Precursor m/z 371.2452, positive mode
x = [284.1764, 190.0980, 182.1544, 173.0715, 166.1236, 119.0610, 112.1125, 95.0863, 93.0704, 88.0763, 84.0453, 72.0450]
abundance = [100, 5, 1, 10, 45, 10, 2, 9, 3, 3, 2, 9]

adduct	[M+H]+
neutral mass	370.2369
candidate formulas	C21H30N4O2 (+2.8 ppm), C21H38OS2 (+4.1 ppm), C14H35FN6S2 (+8.3 ppm); 34 CHNOPSFCl formulas within 10 ppm
formula	C21H30N4O2
neutral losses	C4H9NO (morpholine) to 284.1764
rdbe	9
smiles	N1(C2(CNC(=O)CCn3cnc4ccccc43)CCCCC2)CCOCC1
instrument	Bruker timsTOF Pro 2
collision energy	40 eV
ccs	176.8
